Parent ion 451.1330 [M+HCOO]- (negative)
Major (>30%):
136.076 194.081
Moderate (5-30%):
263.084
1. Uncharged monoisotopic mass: 406.1351
2. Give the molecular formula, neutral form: C23H22N2O3S
3. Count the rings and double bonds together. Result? 14
4. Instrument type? Orbitrap ID-X
5. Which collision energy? NCE 20%
